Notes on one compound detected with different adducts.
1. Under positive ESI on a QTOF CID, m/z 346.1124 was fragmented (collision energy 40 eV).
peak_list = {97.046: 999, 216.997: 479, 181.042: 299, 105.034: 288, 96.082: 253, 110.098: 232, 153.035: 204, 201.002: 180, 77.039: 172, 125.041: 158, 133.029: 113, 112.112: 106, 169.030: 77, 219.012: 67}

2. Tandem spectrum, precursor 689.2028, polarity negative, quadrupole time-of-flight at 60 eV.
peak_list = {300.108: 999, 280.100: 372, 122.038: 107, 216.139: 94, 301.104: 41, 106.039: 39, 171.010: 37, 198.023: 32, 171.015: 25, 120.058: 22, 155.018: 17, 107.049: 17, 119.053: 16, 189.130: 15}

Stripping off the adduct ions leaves 345.1051 from 346.1124 as [M+H]+, 345.1050 from 689.2028 as [2M-H]-.
{"formula": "C15H20FNO5S", "fragments": "from the [M+H]+ precursor, 216.997 C8H6FO4S+, 110.098 C7H12N+, 105.034 C7H5O+, 97.046 C6H6F+, 96.082 C6H10N+", "smiles": "Cc1cc(C(=O)O)c(F)c(S(=O)(=O)N2CC(C)C(C)(CO)C2)c1"}
